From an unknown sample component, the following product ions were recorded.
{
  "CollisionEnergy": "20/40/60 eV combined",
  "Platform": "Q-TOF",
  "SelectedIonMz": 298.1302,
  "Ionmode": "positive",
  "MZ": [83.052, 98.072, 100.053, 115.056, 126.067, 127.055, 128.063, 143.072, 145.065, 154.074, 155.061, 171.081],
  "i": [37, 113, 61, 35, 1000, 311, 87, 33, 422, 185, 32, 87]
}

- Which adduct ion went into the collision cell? [M+H]+
- State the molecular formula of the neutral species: C15H15N5O2
- SMILES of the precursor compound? C(=O)(Cn1cnnn1)NCCOc1cccc2ccccc12
